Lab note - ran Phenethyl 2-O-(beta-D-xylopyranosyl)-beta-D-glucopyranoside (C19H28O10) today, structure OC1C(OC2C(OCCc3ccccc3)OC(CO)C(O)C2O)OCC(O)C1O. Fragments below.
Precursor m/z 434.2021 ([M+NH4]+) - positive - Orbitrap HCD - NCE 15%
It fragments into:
{"Mz": [73.0282, 85.0283, 97.0283, 115.0389, 127.0389, 133.0495, 145.0495, 150.0761, 163.0602, 223.0603, 241.0706, 255.1227, 259.0812, 285.1336, 295.1027, 434.2023],
 "h": [17, 25, 20, 64, 27, 31, 81, 23, 67, 13, 19, 14, 31, 100, 68, 49],
 "ion": ["C3H5O2+", "C4H5O2+", "C5H5O2+", "C5H7O3+", "C6H7O3+", "C5H9O4+", "C6H9O4+", "", "C6H11O5+", "", "C11H13O6+", "C13H19O5+", "C11H15O7+", "C14H21O6+", "C11H19O9+", ""]}
